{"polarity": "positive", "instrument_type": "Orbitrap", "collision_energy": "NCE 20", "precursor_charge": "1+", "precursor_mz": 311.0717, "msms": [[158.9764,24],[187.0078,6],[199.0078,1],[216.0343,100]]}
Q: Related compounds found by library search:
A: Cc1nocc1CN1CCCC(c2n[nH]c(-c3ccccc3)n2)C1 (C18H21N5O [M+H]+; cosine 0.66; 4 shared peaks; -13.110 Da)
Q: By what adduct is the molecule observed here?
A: [M+H]+
Q: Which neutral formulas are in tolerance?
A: C12H19ClO5S (+0.8 ppm), C9H14N2O10 (-1.4 ppm), C15H16Cl2N2O (+1.5 ppm), C13H14F4O2S (-2.1 ppm), C12H17Cl2FN2O2 (-2.2 ppm); 36 CHNOPSFCl formulas within 5 ppm
Q: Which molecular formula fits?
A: C15H16Cl2N2O
Q: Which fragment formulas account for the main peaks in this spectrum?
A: 216.0343 C10H12Cl2N+, 187.0078 C9H9Cl2+, 158.9764 C7H5Cl2+
Q: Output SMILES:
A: CC(CNCc1ccc(Cl)c(Cl)c1)Oc1ccccn1
